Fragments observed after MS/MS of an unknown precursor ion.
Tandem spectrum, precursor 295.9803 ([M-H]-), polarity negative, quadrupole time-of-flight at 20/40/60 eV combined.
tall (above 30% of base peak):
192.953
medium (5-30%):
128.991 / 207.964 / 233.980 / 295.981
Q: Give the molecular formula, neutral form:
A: C9H9ClFNO5S
Q: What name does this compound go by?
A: (2R)-2-(3-chloro-4-fluorobenzenesulfonamido)-3-hydroxypropanoic acid
Q: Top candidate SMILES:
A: c1(S(=O)(=O)NC(CO)C(=O)O)ccc(F)c(Cl)c1
